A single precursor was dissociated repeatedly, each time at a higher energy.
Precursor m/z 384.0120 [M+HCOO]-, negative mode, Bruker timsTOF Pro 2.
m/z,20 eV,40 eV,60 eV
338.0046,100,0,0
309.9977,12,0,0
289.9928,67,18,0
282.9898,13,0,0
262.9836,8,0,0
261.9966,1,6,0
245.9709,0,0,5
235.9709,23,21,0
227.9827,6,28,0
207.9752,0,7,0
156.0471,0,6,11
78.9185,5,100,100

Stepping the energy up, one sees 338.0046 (C12H10BrFN5O-) lose its lead to 78.9185 (Br-).
FRAGMENTS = 338.0046 C12H10BrFN5O-, 235.9709 C10H7BrNO-, 227.9827 C9H8BrFN-, 78.9185 Br-
FORMULA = C12H11BrFN5O
SMILES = O=C(Cn1cnnn1)N1CCc2cc(Br)cc(F)c2C1
